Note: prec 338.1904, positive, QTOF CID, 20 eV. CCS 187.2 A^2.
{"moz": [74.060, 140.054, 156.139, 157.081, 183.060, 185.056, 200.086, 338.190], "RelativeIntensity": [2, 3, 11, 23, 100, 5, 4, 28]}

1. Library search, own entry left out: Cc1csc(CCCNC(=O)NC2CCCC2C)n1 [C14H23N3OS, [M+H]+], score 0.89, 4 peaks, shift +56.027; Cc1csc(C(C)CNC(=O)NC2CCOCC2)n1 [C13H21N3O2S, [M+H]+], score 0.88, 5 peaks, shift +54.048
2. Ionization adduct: [M+H]+
3. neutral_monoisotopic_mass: 337.1824
4. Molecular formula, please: C17H27N3O2S
5. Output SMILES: Cc1csc(C(C)CNC(=O)NC2CCOC3(CCCC3)C2)n1
